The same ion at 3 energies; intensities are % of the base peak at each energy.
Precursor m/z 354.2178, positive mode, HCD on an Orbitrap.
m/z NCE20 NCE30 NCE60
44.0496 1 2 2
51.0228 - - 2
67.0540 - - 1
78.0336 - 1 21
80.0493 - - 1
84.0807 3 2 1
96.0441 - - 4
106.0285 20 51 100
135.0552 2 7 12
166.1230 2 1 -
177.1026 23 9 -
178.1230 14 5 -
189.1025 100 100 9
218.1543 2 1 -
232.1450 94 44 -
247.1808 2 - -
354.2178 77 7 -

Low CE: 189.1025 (C11H13N2O+) most intense. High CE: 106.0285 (C6H4NO+) most intense.
adduct: [M+H]+
fragments: 232.1450 C13H18N3O+, 189.1025 C11H13N2O+, 178.1230 C11H16NO+, 177.1026 C10H13N2O+, 135.0552 C7H7N2O+, 106.0285 C6H4NO+, 78.0336 C5H4N+
formula: C21H27N3O2
smiles: Cc1ccc(C)c(OCCNC2CCN(C(=O)c3ccncc3)CC2)c1
